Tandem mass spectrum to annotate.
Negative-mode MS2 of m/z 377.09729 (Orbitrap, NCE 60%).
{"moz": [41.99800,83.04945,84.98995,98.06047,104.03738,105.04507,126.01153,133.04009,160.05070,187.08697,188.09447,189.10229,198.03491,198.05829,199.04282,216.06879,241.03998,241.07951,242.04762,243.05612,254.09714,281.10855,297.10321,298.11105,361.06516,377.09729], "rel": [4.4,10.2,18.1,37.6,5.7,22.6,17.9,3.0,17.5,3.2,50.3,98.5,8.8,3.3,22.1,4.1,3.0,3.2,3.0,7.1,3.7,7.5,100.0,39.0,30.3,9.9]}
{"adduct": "[M-H]-", "formula": "C18H19FN2O4S", "smiles": "COc1ccc(F)cc1S(=O)(=O)Nc1ccc(N2CCCCC2=O)cc1"}
